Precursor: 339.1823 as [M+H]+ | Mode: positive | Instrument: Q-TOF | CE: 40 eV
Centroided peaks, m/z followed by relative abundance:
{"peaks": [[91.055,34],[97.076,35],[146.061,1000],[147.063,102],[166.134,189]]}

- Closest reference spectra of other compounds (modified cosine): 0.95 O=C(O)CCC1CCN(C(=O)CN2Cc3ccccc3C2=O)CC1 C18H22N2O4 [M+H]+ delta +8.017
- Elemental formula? C19H22N4O2
- Which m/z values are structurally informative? 91.055 = benzyl/tropylium
- Candidate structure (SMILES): Cc1cc(C2CCCN(C(=O)CN3Cc4ccccc4C3=O)C2)n[nH]1
